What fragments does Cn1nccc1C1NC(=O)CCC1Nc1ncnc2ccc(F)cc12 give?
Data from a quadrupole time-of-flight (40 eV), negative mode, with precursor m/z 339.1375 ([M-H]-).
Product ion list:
big peaks [> 30 %]: [162.047 [C8H5FN3-] 175.068 [C10H8FN2-] 202.079 [C11H9FN3-]]
mid-size peaks [5–30 %]: [120.027 135.037 173.040 186.049 [C10H5FN3-] 200.062 228.055]
small peaks [≤ 5 %]: [339.141 [C17H16FN6O-]]
